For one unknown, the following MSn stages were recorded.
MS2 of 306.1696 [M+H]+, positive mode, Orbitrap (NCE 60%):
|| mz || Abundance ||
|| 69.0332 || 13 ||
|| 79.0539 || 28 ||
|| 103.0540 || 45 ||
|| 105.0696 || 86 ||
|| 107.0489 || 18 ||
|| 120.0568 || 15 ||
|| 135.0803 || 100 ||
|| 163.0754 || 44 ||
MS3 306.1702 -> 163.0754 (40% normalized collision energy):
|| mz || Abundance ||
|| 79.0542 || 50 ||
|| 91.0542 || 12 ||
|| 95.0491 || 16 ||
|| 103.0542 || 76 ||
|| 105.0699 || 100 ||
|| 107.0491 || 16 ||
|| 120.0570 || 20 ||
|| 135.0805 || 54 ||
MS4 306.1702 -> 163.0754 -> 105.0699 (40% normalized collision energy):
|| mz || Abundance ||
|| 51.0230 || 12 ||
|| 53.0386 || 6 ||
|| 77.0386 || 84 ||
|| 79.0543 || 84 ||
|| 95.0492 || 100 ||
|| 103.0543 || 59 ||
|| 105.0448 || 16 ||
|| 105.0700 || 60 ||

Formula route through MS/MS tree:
C17H24NO4+ -(C7H13NO2)-> C10H11O2+ -(C2H2O2)-> C8H9+
{"formula": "C17H23NO4", "smiles": "CCC1OCCC1C(=O)NC1CCOc2ccc(OC)cc21"}
